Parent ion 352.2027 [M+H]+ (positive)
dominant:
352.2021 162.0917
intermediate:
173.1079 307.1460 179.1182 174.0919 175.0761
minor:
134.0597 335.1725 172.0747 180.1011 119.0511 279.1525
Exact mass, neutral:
351.1947
Formula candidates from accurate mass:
C21H25N3O2 (+2.1 ppm), C13H26F5N3O2 (+2.6 ppm), C10H25N9O5 (-7.0 ppm); 32 CHNOPSFCl formulas within 10 ppm
What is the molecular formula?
C21H25N3O2
Major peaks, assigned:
307.1460 C19H19N2O2+, 173.1079 C11H13N2+, 162.0917 C10H12NO+
Mass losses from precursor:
C2H7N (dimethylamine or ethylamine) to 307.1460
Assigned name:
rac-4-[(dimethylamino)methyl]-N-[(2R,3S)-6-oxo-2-phenylpiperidin-3-yl]benzamide
Q: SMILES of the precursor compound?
CN(C)Cc1ccc(C(=O)NC2CCC(=O)NC2c2ccccc2)cc1
Instrument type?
Bruker timsTOF Pro 2
CE:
20 eV
CCS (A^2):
188.2
